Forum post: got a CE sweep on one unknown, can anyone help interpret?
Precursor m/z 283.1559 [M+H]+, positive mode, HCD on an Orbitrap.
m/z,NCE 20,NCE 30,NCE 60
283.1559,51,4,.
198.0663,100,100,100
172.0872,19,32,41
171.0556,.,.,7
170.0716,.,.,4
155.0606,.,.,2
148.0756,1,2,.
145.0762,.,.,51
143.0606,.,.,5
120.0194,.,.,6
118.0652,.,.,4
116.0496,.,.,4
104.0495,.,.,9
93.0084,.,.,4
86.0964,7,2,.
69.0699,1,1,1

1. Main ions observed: 198.0663 C11H8N3O+; 172.0872 C10H10N3+
2. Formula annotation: C16H18N4O
3. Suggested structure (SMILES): n1cc(NC(=O)NC2(C)CCC2)cnc1-c1ccccc1
